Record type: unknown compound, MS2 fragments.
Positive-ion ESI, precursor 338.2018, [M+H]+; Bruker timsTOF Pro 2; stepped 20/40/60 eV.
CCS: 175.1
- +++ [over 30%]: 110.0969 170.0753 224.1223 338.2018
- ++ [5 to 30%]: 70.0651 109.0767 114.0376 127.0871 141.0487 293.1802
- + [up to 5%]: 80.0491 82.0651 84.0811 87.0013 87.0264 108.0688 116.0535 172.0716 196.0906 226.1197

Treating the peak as [M+H]+ leaves a neutral of 338.2018 - 1.0073 = 337.1945 Da.
23 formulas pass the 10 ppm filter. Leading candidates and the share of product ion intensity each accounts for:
C13H28FN5O2S -0.7 ppm, 79%
C16H27N5OS +2.6 ppm, 97%
C15H29ClFN3O2 +3.8 ppm, 80%
C14H29FN3O3P +4.4 ppm, 89%
C13H25F2N5O3 +5.9 ppm, 81%
Fragment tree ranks C16H27N5OS first (+2.6 ppm, RDBE 6).
Fragment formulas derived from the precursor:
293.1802 C15H25N4S+, loss of formamide (or NH3 + CO) (CH3NO)
224.1223 C11H18N3S+, loss of C5H10N2O
170.0753 C7H12N3S+, loss of C9H16N2O
141.0487 C6H9N2S+, loss of C10H19N3O
127.0871 C6H11N2O+, loss of C10H17N3S
110.0969 C7H12N+, loss of C9H16N4OS
70.0651 C4H8N+, loss of C12H20N4OS; pyrrolinium (proline/pyrrolidine immonium)
This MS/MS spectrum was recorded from CC(C)(C)c1nsc(N2CCC(N3CCCC3C(N)=O)CC2)n1, which has the formula C16H27N5OS.
